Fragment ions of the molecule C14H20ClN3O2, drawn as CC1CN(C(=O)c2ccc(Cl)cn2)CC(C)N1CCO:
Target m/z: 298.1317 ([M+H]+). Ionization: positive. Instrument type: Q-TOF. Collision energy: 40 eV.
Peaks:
medium: 139.0062 [C6H4ClN2+]; 237.0791 [C12H14ClN2O+]
large: 111.9952 [C5H3ClN+]; 139.9901 [C6H3ClNO+]; 183.0323 [C8H8ClN2O+]
CCS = 169.6
